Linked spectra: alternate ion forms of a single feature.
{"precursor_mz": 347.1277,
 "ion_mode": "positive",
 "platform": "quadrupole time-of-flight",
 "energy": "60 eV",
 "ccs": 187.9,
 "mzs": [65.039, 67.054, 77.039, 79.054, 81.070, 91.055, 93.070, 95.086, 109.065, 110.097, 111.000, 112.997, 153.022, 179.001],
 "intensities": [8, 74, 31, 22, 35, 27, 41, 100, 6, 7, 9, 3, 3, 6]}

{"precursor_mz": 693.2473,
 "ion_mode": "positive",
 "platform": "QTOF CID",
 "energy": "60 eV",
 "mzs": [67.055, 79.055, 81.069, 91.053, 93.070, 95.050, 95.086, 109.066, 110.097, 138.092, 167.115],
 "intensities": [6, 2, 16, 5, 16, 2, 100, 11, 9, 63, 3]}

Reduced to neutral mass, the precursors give 346.1204 from 347.1277 as [M+H]+, 346.1200 from 693.2473 as [2M+H]+.
1. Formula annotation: C17H19ClN4O2
2. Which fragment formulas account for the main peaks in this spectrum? from the [2M+H]+ precursor, 138.092 C8H12NO+, 109.066 C7H9O+, 95.086 C7H11+, 93.070 C7H9+, 81.069 C6H9+
3. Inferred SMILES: O=C(NCc1nc(-c2cccc(Cl)c2)no1)N1CCC2(CCC2)C1
